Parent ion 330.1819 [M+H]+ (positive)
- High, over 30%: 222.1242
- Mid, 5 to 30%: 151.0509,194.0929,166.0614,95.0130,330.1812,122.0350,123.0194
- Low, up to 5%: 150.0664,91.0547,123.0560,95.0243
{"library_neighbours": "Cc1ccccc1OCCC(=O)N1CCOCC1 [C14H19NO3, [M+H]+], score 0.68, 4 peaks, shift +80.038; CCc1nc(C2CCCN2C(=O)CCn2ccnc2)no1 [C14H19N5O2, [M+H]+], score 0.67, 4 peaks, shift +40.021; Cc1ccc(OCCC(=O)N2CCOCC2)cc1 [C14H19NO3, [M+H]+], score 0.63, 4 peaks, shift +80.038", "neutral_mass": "329.1739", "candidate_formulas": "C12H29Cl2N5O (-0.9 ppm), C18H23N3O3 (+2.1 ppm), C16H25F2N3S (+2.7 ppm), C10H28ClN7OS (-5.6 ppm), C13H29FNO5P (-6.4 ppm); 35 CHNOPSFCl formulas within 10 ppm", "formula": "C18H23N3O3", "fragments": "222.1242 C11H16N3O2+, 194.0929 C9H12N3O2+, 166.0614 C7H8N3O2+, 151.0509 C7H7N2O2+, 95.0130 C5H3O2+", "rdbe": "9", "smiles": "CCN(CCOc1ccccc1C)C(=O)c1ccc(=O)n(CC)n1", "instrument": "Bruker timsTOF Pro 2", "collision_energy": "20/40/60 eV combined", "ccs": "181.4"}
